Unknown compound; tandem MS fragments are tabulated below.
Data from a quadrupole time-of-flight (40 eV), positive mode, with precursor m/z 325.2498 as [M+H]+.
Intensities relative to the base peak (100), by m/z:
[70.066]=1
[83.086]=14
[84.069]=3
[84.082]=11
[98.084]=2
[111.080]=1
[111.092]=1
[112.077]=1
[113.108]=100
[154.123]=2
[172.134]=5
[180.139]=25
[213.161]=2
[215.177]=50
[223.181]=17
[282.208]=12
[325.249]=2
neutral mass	324.2413
precursor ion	C18H33N2O3+
fragments	215.177 C11H23N2O2+; 180.139 C11H18NO+; 113.108 C6H13N2+
formula	C18H32N2O3
rdbe	4
groups	amide; tertiary amine; piperazine
smiles	O=C(CC1CCCC1)N1CCN(CCOCC2CCCO2)CC1
